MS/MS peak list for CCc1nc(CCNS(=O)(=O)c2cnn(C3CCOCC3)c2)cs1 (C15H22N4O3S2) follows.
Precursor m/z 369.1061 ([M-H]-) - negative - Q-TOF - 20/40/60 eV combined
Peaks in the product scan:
peak_mz | height
369.107 | 1000
151.088 | 569
230.061 | 364
77.966 | 114
93.046 | 89
70.996 | 59
215.050 | 51
